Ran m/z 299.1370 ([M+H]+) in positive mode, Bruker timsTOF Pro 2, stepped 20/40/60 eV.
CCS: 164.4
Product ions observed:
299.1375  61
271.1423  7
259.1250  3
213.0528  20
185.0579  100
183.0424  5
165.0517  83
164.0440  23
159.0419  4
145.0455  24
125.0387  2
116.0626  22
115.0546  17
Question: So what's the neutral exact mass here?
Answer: 298.1293
Question: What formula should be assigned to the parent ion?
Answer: C15H18F3N2O+
Question: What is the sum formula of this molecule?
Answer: C15H17F3N2O
Question: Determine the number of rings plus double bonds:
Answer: 7
Question: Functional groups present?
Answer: amide, primary amine, benzene ring, pyrrolidine, trifluoromethyl
Question: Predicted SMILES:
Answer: C(F)(F)(F)c1cccc(C2(C(=O)N3CCC(N)C3)CC2)c1
